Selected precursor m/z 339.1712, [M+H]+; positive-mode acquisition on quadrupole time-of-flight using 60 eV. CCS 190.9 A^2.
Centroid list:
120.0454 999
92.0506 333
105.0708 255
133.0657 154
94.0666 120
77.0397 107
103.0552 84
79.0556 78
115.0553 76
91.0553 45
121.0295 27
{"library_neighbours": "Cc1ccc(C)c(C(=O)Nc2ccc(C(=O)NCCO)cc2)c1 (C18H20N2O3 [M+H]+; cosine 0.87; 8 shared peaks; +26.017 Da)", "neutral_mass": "338.1630", "formula": "C20H22N2O3", "fragments": "133.0657 C9H9O+, 120.0454 C7H6NO+, 105.0708 C8H9+, 103.0552 C8H7+, 94.0666 C6H8N+, 92.0506 C6H6N+, 79.0556 C6H7+, 77.0397 C6H5+", "diagnostic_ions": "91.0553 = benzyl/tropylium; 77.0397 = phenyl", "smiles": "CC(C)C(=O)Nc1ccc(C(=O)NC2c3ccccc3CC2O)cc1"}
